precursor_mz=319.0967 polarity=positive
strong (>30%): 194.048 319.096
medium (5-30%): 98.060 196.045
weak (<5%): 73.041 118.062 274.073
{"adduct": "[M+H]+", "formula": "C15H15ClN4O2", "precursor_ion": "C15H16ClN4O2+", "fragments": "274.073 C14H13ClN3O+, 194.048 C9H9ClN3+, 98.060 C5H8NO+", "smiles": "O=C1CCCC(C(=O)Nc2ccn(-c3ccccc3Cl)n2)N1", "instrument": "Bruker timsTOF Pro 2", "collision_energy": "20 eV", "ccs": "174.5"}
